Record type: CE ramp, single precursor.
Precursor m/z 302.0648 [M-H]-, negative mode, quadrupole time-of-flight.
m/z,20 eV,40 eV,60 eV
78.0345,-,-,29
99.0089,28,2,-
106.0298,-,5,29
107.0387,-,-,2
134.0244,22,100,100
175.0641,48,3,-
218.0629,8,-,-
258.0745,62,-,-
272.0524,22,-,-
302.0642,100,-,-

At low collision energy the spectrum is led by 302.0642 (C13H11F3NO4-); at high energy, 134.0244 (C7H4NO2-) takes over.
- Can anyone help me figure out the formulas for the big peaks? 272.0524 C12H9F3NO3-, 258.0745 C12H11F3NO2-, 175.0641 C10H9NO2-, 134.0244 C7H4NO2-, 106.0298 C6H4NO-, 99.0089 C4H3O3-, 78.0345 C5H4N-
- Neutral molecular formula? C13H12F3NO4
- Structural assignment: O=C(O)C1CC(=O)N(c2ccc(OCC(F)(F)F)cc2)C1
- Chemical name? 5-oxo-1-[4-(2,2,2-trifluoroethoxy)phenyl]pyrrolidine-3-carboxylic acid
